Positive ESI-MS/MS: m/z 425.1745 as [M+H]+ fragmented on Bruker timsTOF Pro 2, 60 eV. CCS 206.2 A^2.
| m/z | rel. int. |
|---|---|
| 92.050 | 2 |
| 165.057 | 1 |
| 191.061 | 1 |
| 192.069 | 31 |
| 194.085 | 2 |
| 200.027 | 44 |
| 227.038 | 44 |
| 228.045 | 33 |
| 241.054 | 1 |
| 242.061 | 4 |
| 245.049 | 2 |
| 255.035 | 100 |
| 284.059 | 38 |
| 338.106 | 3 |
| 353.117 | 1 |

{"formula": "C23H25ClN4O2", "smiles": "C1(NC(=O)CCC)CCN(C(=O)c2ccc3ncn(-c4ccc(Cl)cc4)c3c2)CC1"}
